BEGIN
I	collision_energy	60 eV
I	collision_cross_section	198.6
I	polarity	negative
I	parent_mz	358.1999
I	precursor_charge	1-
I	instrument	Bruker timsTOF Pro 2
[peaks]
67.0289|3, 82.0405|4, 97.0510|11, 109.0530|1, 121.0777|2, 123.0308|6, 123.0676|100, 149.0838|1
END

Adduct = [M-H]-
Formula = C17H25N7O2
Groups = amide; piperazine; pyrazole
Smiles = Cc1n[nH]c(N2CCN(C(=O)c3c4c(nn3C)C(C)OC(C)C4)CC2)n1
